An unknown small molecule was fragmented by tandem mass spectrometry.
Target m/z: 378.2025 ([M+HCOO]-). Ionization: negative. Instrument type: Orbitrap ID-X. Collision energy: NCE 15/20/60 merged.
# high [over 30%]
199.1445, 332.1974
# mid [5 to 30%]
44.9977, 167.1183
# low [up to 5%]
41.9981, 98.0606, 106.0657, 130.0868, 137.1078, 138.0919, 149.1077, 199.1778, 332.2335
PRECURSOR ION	C19H28N3O5-
NEUTRAL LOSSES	CH2O2 (formic acid from the adduct) to 332.1974
FORMULA	C18H27N3O3
SMILES	COCC(C)NC(=O)C1CCCN(C(=O)Nc2cccc(C)c2)C1
